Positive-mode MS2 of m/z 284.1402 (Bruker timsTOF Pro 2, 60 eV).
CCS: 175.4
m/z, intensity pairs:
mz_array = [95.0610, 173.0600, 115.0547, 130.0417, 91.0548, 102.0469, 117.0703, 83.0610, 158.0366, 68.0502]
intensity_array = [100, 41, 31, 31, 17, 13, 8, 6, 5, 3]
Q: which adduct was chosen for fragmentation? [M+H]+
Ion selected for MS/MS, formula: C16H18N3O2+
Top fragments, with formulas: 173.0600 C11H9O2+; 115.0547 C9H7+; 102.0469 C8H6+; 95.0610 C5H7N2+; 91.0548 C7H7+
Composition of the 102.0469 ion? C8H6+
Diagnostic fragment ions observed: 91.0548 = benzyl/tropylium
Molecular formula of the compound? C16H17N3O2
Substructure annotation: amide; benzene ring; furan; pyrazole
Translate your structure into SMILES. CCc1ccc2occ(C(=O)NCc3ccnn3C)c2c1
Proposed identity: 5-ethyl-N-[(1-methyl-1H-pyrazol-5-yl)methyl]-1-benzofuran-3-carboxamide
